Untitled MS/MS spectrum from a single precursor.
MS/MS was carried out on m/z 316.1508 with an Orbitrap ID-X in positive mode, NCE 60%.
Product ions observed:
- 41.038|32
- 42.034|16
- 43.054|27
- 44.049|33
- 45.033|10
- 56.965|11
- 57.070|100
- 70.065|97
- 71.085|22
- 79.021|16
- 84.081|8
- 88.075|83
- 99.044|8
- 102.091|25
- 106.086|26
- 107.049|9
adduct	[M+Na]+
diagnostic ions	107.049 = hydroxybenzyl, 57.070 = butyl cation
formula	C16H23NO4
name	Defensamide
smiles	CCCCCC(=O)NC(Cc1ccc(O)cc1)C(=O)OC
